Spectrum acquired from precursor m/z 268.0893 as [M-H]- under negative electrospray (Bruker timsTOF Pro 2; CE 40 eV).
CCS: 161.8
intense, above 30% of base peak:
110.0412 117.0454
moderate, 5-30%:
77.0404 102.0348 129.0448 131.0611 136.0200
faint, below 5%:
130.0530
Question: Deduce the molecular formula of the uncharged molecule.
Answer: C15H12FN3O
Question: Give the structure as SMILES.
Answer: O=C(Cn1ncc2ccccc21)Nc1ccc(F)cc1
